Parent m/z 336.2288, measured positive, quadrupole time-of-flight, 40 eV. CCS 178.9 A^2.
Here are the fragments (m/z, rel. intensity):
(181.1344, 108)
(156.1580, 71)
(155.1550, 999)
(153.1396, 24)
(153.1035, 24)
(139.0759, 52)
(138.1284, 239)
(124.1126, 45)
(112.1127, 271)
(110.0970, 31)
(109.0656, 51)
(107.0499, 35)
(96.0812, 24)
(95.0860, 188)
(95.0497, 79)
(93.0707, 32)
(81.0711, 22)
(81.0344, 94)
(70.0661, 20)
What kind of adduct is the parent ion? [M+H]+. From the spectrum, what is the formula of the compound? C18H29N3O3. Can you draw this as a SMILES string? C(COC)C(NC(=O)N1CCCC12CCN(C)CC2)c1ccco1. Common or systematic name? N-[1-(furan-2-yl)-3-methoxypropyl]-8-methyl-1,8-diazaspiro[4.5]decane-1-carboxamide.
